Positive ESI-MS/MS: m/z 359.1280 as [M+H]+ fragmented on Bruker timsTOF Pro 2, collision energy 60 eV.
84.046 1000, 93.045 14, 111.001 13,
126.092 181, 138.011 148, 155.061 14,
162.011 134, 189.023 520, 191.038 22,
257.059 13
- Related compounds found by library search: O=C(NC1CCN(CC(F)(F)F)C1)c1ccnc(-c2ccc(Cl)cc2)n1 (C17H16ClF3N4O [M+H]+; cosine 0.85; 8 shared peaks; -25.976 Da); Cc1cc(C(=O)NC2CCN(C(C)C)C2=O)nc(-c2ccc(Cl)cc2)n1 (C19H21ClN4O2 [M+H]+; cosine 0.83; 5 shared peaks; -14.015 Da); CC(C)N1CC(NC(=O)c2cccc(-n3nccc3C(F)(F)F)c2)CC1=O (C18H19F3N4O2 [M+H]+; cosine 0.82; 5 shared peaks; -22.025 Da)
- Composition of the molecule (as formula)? C18H19ClN4O2
- Precursor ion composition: C18H20ClN4O2+
- Putative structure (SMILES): CC(C)N1CC(NC(=O)c2ccnc(-c3ccc(Cl)cc3)n2)CC1=O
- Identity: 2-(4-chlorophenyl)-N-[5-oxo-1-(propan-2-yl)pyrrolidin-3-yl]pyrimidine-4-carboxamide
